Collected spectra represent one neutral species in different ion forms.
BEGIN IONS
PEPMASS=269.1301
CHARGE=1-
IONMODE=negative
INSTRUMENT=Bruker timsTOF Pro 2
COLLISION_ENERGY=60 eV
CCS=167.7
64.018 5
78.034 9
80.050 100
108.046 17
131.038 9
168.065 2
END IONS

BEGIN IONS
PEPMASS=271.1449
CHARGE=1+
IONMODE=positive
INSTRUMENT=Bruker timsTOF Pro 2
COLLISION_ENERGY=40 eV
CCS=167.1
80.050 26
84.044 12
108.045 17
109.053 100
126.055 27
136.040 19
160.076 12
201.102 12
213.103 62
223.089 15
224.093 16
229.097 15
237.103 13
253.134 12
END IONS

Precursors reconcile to 270.1374 from 269.1301 as [M-H]-, 270.1376 from 271.1449 as [M+H]+.
Which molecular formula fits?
C16H18N2O2
Annotated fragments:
from the [M-H]- precursor, 131.038 C8H5NO-; 108.046 C6H6NO-; 80.050 C5H6N-; 78.034 C5H4N-; 64.018 C4H2N-
Which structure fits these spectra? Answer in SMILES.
CCCc1ccccc1NC(=O)c1ccn(C)c(=O)c1
